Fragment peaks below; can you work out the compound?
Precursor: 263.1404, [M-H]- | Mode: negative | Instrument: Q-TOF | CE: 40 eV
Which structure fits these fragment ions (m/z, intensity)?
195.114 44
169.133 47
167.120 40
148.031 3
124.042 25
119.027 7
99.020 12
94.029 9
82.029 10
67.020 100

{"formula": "C14H20N2O3", "smiles": "CC1CCCCC1NC(=O)CNC(=O)c1ccoc1", "name": "2-[(furan-3-yl)formamido]-N-(2-methylcyclohexyl)acetamide"}
